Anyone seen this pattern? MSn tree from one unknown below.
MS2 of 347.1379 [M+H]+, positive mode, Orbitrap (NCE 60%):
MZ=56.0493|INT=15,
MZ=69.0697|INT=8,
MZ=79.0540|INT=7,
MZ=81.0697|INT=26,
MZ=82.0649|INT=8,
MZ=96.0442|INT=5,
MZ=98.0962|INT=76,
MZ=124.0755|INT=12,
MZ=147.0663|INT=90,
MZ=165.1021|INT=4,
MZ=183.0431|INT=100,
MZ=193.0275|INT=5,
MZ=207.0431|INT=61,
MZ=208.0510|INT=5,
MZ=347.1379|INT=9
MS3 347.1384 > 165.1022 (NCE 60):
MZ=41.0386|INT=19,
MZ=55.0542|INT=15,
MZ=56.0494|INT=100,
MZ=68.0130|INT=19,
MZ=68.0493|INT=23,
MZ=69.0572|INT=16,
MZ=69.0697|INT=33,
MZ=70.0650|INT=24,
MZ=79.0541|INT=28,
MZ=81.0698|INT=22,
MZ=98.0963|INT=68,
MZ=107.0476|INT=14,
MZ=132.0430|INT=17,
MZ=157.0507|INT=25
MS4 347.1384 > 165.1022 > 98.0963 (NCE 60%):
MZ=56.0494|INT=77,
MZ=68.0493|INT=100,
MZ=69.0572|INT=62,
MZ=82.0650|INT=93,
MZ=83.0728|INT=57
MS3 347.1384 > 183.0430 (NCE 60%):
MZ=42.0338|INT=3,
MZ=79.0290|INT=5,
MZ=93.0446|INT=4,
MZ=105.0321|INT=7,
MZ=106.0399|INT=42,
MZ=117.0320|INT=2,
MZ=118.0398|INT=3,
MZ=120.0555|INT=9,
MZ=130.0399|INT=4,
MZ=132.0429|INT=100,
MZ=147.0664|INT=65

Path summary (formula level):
C16H20ClN6O+ -(C7H7ClN4)-> C9H13N2O+ -(C3HNO)-> C6H12N+
C16H20ClN6O+ -(C9H12N2O)-> C7H8ClN4+
formula	C16H19ClN6O
smiles	CC1CCN(C(=O)CC#N)CC1N(C)c1nc(Cl)nc2[nH]ccc12
